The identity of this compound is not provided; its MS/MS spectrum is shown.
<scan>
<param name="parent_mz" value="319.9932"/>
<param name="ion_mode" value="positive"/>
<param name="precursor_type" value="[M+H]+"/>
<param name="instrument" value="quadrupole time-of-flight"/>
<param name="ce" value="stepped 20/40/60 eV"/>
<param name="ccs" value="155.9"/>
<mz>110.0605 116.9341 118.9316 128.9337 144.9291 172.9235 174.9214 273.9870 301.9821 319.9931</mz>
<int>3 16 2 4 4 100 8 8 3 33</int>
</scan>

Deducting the [M+H]+ adduct from the precursor gives 319.9932 - 1.0073 = 318.9859 Da.
Allowing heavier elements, C11H11BrFNO4 fits at +1.2 ppm (RDBE 6).
The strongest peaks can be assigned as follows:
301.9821 C11H10BrFNO3+, loss of water (H2O)
273.9870 C10H10BrFNO2+, loss of formic acid (or H2O + CO) (CH2O2)
172.9235 C5H2BrO2+, loss of C6H10FNO2
128.9337 C4H2Br+, loss of C7H10FNO4
116.9341 C3H2Br+, loss of C8H10FNO4
110.0605 C6H8NO+, loss of C5H4BrFO3
Matched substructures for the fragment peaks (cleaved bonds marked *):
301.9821 *C(=O)C1(CF)CCN(C(=O)c2occc2Br)C1
273.9870 *C1(CF)CCN(C(=O)c2occc2Br)C1
172.9235 *C(=O)c1occc1Br
Record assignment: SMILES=O=C(c1occc1Br)N1CCC(CF)(C(=O)O)C1; formula=C11H11BrFNO4
